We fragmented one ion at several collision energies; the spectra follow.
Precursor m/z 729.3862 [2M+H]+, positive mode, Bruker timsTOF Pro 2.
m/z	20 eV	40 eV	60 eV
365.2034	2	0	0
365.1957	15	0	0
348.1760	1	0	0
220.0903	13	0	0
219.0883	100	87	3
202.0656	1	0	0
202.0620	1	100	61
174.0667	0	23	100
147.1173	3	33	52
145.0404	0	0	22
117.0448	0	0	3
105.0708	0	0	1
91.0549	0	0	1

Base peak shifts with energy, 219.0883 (C10H11N4O2+) first, then 174.0667 (C9H8N3O+) at the top of the ramp.
1. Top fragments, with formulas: 365.1957 C21H25N4O2+, 219.0883 C10H11N4O2+, 202.0620 C10H8N3O2+, 174.0667 C9H8N3O+, 147.1173 C11H15+, 145.0404 C8H5N2O+
2. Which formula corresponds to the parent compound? C21H24N4O2
3. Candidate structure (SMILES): N(CC(N)=O)(C(=O)c1ccc2cc[nH]c2n1)C(C)c1ccc(CCC)cc1
